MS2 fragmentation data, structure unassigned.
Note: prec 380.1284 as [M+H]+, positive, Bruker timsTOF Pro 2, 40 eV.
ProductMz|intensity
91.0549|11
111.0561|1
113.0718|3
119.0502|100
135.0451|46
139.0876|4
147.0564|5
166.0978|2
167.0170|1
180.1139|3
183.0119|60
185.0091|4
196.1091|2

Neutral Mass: 379.1202
Diagnostic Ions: 91.0549 = benzyl/tropylium
Formula: C17H21N3O5S
Rdbe: 9
Smiles: n1nc(C(C)C)oc1C1CN(S(=O)(=O)c2ccc3c(c2)CCO3)CCO1
